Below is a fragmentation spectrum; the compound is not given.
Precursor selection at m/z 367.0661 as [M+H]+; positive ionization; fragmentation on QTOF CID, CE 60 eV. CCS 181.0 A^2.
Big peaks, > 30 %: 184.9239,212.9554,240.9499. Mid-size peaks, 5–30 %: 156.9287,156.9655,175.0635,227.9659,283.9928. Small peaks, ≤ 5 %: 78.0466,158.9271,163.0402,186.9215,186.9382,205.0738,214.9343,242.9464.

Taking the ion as [M+H]+, the neutral mass is 367.0661 - 1.0073 = 366.0588 Da.
Elemental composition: C16H19BrN2O3, +2.5 ppm, RDBE 8.
Fragment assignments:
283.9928 C11H11BrNO3+, loss of C5H9N
240.9499 C9H6BrO3+, loss of C7H14N2
227.9659 C8H7BrNO2+, loss of C8H13NO
212.9554 C8H6BrO2+, loss of C8H14N2O
184.9239 C6H2BrO2+, loss of C10H18N2O
156.9655 C6H6Br+, loss of C10H14N2O3
156.9287 C5H2BrO+, loss of C11H18N2O2
Here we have 8-bromo-N-[2-(1,2,3,6-tetrahydropyridin-1-yl)ethyl]-2,3-dihydro-1,4-benzodioxine-6-carboxamide, C16H19BrN2O3, whose SMILES is O=C(NCCN1CC=CCC1)c1cc(Br)c2c(c1)OCCO2.
